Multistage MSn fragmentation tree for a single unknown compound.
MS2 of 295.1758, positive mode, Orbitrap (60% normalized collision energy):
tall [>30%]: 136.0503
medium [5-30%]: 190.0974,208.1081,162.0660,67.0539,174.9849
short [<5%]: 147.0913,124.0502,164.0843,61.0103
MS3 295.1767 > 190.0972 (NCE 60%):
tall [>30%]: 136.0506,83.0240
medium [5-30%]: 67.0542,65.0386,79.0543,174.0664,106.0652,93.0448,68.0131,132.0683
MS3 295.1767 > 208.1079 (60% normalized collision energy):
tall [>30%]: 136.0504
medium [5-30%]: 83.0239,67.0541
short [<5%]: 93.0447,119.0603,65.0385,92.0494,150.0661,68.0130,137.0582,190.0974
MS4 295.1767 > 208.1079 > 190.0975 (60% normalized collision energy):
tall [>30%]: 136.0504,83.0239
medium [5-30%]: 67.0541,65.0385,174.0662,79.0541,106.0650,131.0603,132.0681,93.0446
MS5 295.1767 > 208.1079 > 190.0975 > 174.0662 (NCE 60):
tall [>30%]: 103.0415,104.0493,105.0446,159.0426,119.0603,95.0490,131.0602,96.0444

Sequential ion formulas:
C14H23N4O3+ -(C4H11NO2)-> C10H12N3O+
C14H23N4O3+ -(C4H9NO)-> C10H14N3O2+ -(H2O)-> C10H12N3O+ -(CH4)-> C9H8N3O+
- Adduct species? [M+H]+
- Which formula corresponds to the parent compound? C14H22N4O3
- Enter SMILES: Cn1nc(C2CCCOC2)cc1NC(=O)N1CCCCO1
